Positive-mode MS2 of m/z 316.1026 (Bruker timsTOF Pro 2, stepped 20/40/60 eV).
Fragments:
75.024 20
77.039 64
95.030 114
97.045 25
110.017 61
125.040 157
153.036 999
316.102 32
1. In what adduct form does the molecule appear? [M+H]+
2. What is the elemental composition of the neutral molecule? C14H18FNO4S
3. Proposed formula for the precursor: C14H19FNO4S+
4. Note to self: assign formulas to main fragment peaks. 125.040 C7H6FO+, 110.017 C6H3FO+, 95.030 C6H4F+
5. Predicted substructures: amide, sulfone, methoxy, benzene ring, aryl fluoride
6. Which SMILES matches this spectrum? COc1cc(C(=O)N(C)CC2CCS(=O)(=O)C2)ccc1F
7. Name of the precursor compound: N-[(1,1-dioxo-1lambda6-thiolan-3-yl)methyl]-4-fluoro-3-methoxy-N-methylbenzamide
